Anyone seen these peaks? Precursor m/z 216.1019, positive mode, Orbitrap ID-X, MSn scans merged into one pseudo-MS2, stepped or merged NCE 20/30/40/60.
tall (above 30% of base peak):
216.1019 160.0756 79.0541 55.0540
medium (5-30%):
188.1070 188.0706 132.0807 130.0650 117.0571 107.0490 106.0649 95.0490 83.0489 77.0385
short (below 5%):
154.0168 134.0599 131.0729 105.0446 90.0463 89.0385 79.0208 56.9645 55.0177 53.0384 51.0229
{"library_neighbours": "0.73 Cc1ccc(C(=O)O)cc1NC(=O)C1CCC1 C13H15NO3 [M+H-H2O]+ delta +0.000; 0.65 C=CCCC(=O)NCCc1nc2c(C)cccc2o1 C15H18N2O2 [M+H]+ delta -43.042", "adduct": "[M+H-H2O]+", "formula": "C13H15NO3", "fragments": "188.1070 C12H14NO+; 160.0756 C10H10NO+; 106.0649 C7H8N+; 79.0541 C6H7+; 55.0540 C4H7+", "groups": "carboxylic acid; amide; benzene ring", "smiles": "Cc1ccc(NC(=O)C2CCC2)cc1C(=O)O", "name": "5-(Cyclobutanecarboxamido)-2-methylbenzoic acid"}
